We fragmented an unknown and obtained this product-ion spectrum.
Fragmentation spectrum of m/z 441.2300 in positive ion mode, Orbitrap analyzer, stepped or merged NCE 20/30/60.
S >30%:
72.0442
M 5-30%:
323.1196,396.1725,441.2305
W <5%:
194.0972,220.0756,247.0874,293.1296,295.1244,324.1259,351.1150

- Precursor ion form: [M+H]+
- Give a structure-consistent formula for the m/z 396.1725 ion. C25H22N3O2+
- Which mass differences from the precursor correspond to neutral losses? C2H7N (dimethylamine or ethylamine) to 396.1725
- Which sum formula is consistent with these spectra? C27H28N4O2
- How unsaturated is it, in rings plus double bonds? 16
- Inferred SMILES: CN(C)Cc1cccc(N=C(c2ccccc2)c2c(O)[nH]c3cc(C(=O)N(C)C)ccc23)c1
